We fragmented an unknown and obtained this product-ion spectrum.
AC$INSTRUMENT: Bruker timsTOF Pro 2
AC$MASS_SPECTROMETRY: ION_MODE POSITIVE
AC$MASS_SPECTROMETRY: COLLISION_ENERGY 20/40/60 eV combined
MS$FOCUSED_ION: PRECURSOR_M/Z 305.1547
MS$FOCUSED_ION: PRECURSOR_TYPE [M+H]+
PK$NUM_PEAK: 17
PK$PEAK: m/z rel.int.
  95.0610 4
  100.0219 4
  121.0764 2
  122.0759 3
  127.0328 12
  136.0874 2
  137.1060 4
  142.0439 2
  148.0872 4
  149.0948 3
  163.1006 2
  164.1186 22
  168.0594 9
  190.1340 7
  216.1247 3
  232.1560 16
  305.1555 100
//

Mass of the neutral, [M+H]+ basis: 305.1547 - 1.0073 = 304.1474 Da
We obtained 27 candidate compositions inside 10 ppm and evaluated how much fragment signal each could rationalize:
C14H20N6S +1.3 ppm, 91%
C11H21FN6OS -2.4 ppm, 75%
C12H22FN4O2P +3.2 ppm, 68%
C14H17FN6O +8.7 ppm, 64%
Result: C14H20N6S explains the most MS/MS signal at +1.3 ppm, RDBE 8.
Fragment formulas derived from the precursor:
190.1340 C11H16N3+, loss of C3H5N3S
168.0594 C7H10N3S+, loss of C7H11N3
164.1186 C9H14N3+, loss of C5H7N3S
149.0948 C8H11N3+, loss of C6H10N3S
148.0872 C8H10N3+, loss of C6H11N3S
127.0328 C5H7N2S+, loss of C9H14N4
Fragment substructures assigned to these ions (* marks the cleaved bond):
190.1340 *CCN(CC*)c1ccnc(C(C)C)n1
168.0594 *CCN(CC*)c1nc(C)ns1
Match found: C14H20N6S / c1(C)nsc(N2CCN(c3ccnc(C(C)C)n3)CC2)n1
